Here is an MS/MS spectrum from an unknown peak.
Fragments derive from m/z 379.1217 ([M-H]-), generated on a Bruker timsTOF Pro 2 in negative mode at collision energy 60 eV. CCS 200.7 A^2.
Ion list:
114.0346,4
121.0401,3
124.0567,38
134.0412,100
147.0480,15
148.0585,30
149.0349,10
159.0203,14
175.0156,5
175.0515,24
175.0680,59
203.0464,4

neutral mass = 380.1285
precursor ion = C20H16FN4O3-
fragments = 175.0680 C10H8FN2-; 175.0515 C9H7N2O2-; 159.0203 C8H3N2O2-
formula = C20H17FN4O3
rdbe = 14
groups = amide, lactam, benzene ring, pyrazole, aryl fluoride
smiles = O=C(Nc1ccc2c(c1)NC(=O)C(C)O2)c1ccn(-c2ccc(F)cc2C)n1
